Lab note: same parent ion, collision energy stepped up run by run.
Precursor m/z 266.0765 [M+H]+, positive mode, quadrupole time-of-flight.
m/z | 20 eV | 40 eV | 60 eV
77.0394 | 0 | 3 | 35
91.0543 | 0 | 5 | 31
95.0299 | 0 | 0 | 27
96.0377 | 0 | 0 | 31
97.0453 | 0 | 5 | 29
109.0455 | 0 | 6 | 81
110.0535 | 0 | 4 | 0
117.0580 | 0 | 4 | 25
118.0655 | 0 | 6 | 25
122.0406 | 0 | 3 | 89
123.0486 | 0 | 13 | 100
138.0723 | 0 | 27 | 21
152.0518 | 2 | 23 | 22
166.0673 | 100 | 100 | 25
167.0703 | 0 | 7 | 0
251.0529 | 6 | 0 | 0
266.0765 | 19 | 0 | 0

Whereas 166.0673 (C9H9FNO+) is the most intense fragment under gentle conditions, 123.0486 (C7H6FN+) prevails under harsh ones.
FORMULA	C12H12FN3OS
SMILES	CN(C)c1ccc(C(=O)Nc2nccs2)cc1F
NAME	4-(dimethylamino)-3-fluoro-N-(1,3-thiazol-2-yl)benzamide
